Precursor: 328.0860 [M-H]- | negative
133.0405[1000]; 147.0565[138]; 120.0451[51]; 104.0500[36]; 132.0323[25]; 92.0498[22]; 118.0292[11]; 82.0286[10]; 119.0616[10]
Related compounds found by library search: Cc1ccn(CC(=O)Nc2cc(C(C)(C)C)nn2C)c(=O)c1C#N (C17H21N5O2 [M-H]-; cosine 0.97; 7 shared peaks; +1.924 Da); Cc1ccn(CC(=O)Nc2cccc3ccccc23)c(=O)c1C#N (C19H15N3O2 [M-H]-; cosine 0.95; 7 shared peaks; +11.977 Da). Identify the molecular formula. C17H16ClN3O2. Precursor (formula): C17H15ClN3O2-. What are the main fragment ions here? 147.0565 C8H7N2O-, 133.0405 C7H5N2O-, 120.0451 C7H6NO-, 104.0500 C7H6N-. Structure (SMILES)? Cc1cc(C)c(NC(=O)Cn2ccc(C)c(C#N)c2=O)c(Cl)c1. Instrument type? Bruker timsTOF Pro 2. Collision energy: 40 eV. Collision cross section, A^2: 190.7.
